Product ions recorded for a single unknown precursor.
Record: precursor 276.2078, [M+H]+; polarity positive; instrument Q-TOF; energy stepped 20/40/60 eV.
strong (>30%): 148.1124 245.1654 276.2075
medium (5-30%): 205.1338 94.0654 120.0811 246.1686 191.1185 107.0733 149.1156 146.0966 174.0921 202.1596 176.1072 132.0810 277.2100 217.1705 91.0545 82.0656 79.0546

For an [M+H]+ ion, the uncharged species has mass 276.2078 - 1.0073 = 275.2005 Da.
With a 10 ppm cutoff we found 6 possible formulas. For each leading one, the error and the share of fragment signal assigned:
C13H26FN3O2 -1.4 ppm, 29%
C16H25N3O +2.8 ppm, 91%
C9H22FN9 +8.4 ppm, 47%
Unlike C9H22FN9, C16H25N3O can explain m/z 174.0921, namely as C11H12NO+.
Fragment-based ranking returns C16H25N3O; error = +2.8 ppm, RDBE = 6.
Reading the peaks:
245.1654 C15H21N2O+, loss of methylamine (CH5N)
205.1338 C12H17N2O+, loss of C4H9N
148.1124 C10H14N+, loss of C6H12N2O
120.0811 C8H10N+, loss of C8H16N2O
94.0654 C6H8N+, loss of C10H18N2O
Record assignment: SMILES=CNC(=O)c1ccc(C2CCCCN2CC2CC2)n1C; formula=C16H25N3O
